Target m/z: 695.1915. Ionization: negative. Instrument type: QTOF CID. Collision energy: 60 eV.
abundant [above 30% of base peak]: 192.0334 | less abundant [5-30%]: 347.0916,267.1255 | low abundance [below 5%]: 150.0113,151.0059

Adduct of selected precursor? [2M-H]-. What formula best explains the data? C16H17ClN4O3. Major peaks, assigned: 347.0916 C16H16ClN4O3-; 267.1255 C15H15N4O-; 192.0334 C9H7ClN3-. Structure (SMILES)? Cc1nc(C(=O)N2CCCCC2C(=O)O)nn1-c1ccc(Cl)cc1.
